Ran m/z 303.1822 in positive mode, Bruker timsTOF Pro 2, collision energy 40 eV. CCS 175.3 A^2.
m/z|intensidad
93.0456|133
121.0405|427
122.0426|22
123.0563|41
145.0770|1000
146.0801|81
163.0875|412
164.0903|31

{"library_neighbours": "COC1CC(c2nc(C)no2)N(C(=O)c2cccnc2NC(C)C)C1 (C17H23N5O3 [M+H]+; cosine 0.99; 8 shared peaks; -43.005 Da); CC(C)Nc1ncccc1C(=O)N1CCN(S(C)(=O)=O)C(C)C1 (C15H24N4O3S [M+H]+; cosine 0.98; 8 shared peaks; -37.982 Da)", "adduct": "[M+H]+", "candidate_formulas": "C16H22N4O2 (+2.1 ppm), C16H30OS2 (+3.7 ppm), C11H22F4N4O (+6.5 ppm); 16 CHNOPSFCl formulas within 10 ppm", "formula": "C16H22N4O2", "precursor_ion": "C16H23N4O2+", "groups": "amide, lactam, pyridine, piperidine", "smiles": "c1cnc(NC(C)C)c(C(=O)N2CCCC3C(=O)NCC32)c1"}
